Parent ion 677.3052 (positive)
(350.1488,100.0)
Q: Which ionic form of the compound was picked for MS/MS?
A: [2M+Na]+
Q: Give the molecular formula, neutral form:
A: C18H21N3O3
Q: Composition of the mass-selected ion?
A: C36H42N6NaO6+
Q: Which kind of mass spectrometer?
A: Bruker timsTOF Pro 2
Q: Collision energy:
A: 20 eV
Q: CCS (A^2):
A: 258.2
